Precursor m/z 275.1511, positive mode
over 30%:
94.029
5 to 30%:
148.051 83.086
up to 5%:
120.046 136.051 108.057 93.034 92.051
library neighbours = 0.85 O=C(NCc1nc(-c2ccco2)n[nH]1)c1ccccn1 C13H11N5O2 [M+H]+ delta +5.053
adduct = [M+H]+
formula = C14H18N4O2
precursor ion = C14H19N4O2+
fragments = 148.051 C7H6N3O+, 136.051 C6H6N3O+, 83.086 C6H11+
smiles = c1ccoc1-c1n[nH]c(CNC(=O)C2CCCCC2)n1
instrument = Bruker timsTOF Pro 2
collision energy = 60 eV
